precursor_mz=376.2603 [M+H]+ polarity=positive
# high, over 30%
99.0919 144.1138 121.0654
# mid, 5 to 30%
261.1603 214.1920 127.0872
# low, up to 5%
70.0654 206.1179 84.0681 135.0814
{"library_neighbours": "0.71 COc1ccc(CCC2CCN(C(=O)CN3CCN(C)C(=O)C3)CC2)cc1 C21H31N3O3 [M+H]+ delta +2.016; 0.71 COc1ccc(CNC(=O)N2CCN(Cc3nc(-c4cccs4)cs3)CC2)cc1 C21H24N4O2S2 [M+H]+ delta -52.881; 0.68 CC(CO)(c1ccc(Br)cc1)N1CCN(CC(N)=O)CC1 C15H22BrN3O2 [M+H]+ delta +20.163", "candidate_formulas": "C19H38NO4P (-2.2 ppm), C21H33N3O3 (+2.2 ppm), C18H37N3O3S (-6.8 ppm); 21 CHNOPSFCl formulas within 10 ppm", "formula": "C21H33N3O3", "rdbe": "7", "groups": "amide; methoxy; tertiary amine; benzene ring; piperazine", "smiles": "CCC(C)(C)NC(=O)CN1CCN(C(=O)CCc2ccc(OC)cc2)CC1", "instrument": "Bruker timsTOF Pro 2", "collision_energy": "40 eV", "ccs": "191.4"}
